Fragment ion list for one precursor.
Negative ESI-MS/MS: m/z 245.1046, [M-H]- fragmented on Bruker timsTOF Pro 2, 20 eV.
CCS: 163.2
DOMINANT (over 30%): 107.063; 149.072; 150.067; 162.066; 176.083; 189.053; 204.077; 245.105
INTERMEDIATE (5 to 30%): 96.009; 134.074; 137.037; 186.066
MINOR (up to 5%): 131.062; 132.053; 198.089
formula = C12H14N4O2
groups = amide, pyrazole
smiles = Cc1cc(CNC(=O)c2cc(C3CC3)[nH]n2)on1
